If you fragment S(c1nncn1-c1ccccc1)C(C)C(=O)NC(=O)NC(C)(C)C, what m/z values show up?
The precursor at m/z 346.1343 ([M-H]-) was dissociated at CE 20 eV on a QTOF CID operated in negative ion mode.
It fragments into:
          m/z  norm. int. %         label
-----------------------------------------
      176.029            84      C8H6N3S-
      194.099             4
      195.114             4
      247.065           100   C11H11N4OS-
      299.150             3
      300.141             4
      300.147             3
      300.155            18
